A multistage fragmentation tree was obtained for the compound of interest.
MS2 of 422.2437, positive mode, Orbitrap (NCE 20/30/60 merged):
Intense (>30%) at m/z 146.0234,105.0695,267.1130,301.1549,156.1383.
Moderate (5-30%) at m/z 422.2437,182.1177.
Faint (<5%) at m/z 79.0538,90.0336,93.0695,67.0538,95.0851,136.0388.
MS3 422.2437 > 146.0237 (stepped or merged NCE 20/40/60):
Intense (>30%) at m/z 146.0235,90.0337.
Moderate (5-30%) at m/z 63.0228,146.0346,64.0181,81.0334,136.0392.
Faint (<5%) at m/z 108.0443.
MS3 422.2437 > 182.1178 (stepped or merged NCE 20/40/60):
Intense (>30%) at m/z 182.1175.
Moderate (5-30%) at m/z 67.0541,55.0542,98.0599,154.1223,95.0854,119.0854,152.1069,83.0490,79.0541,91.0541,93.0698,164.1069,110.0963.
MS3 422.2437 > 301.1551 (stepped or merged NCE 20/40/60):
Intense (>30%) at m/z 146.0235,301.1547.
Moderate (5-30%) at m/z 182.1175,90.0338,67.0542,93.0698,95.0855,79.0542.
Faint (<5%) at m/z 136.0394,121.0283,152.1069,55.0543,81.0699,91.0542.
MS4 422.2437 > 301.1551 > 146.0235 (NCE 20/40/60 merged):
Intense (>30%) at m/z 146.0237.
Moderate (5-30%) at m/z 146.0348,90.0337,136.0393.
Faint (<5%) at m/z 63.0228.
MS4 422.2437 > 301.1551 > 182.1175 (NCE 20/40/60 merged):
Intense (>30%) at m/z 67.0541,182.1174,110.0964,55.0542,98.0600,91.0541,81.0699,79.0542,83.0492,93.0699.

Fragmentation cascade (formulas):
C25H32N3O3+ -(C17H28N2O)-> C8H4NO2+
C25H32N3O3+ -(C15H16N2O)-> C10H16NO2+
C25H32N3O3+ -(C8H11N)-> C17H21N2O3+ -(C9H17NO)-> C8H4NO2+
C25H32N3O3+ -(C8H11N)-> C17H21N2O3+ -(C7H5NO)-> C10H16NO2+
Adduct: [M+H]+
Formula: C25H31N3O3
Smiles: O=C(NCCc1ccccc1)c1ccc(NC(=O)N2CCC(C3CCOCC3)C2)cc1
